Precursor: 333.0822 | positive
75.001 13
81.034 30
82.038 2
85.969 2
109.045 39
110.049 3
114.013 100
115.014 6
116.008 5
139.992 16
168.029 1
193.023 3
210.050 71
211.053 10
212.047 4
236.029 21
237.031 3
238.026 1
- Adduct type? [M+H]+
- Formula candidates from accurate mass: C9H19Cl2FN6S (-1.1 ppm), C15H13FN4O2S (+1.8 ppm), C18H12N4OS (+5.2 ppm), C12H19F3O3S2 (+6.5 ppm), C19H15ClF2O (-9.1 ppm); 92 CHNOPSFCl formulas within 10 ppm
- Which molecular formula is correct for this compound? C15H13FN4O2S
- Going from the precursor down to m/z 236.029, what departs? C5H7NO
- Are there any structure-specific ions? 109.045 = fluorobenzyl
- Report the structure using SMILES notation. O=C(NCc1ccco1)Nc1nnc(Cc2ccc(F)cc2)s1
- Which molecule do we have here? 3-{5-[(4-fluorophenyl)methyl]-1,3,4-thiadiazol-2-yl}-1-[(furan-2-yl)methyl]urea
- Which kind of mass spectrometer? Bruker timsTOF Pro 2
- Energy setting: 40 eV
- CCS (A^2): 178.2
